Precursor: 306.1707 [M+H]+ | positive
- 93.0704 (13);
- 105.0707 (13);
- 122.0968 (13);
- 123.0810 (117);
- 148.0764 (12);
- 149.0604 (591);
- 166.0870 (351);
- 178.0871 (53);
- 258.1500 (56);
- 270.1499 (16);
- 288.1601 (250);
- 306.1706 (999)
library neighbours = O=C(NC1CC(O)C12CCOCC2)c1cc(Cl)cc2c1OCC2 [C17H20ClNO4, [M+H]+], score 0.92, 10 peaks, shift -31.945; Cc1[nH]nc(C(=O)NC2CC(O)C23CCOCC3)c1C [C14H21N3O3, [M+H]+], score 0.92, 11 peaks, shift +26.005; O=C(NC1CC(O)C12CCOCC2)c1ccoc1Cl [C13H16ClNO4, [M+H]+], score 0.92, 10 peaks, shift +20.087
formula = C17H23NO4
smiles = O=C(NC1CC(O)C12CCOCC2)c1occ2c1CCCC2
instrument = Bruker timsTOF Pro 2
collision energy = 20 eV
ccs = 173.0
